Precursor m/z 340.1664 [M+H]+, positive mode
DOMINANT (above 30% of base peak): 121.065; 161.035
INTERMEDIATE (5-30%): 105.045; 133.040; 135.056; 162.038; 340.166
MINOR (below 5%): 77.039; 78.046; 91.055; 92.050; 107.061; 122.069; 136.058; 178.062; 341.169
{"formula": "C19H21N3O3", "diagnostic_ions": "121.065 = methoxybenzyl; 91.055 = benzyl/tropylium", "smiles": "[nH]1c(=O)[nH]c2cc(C(=O)NC(C)CCc3ccc(OC)cc3)ccc12", "instrument": "Bruker timsTOF Pro 2", "collision_energy": "stepped 20/40/60 eV", "ccs": "176.0"}
